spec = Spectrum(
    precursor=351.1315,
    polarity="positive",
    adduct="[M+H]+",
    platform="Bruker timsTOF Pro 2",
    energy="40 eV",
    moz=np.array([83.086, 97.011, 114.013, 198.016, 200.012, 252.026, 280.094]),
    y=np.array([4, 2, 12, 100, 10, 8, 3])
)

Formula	C16H22N4OS2
Smiles	C(CSc1nnc(Cc2cccs2)n1C1CCCCC1)C(N)=O
Name	3-({4-cyclohexyl-5-[(thiophen-2-yl)methyl]-4H-1,2,4-triazol-3-yl}sulfanyl)propanamide
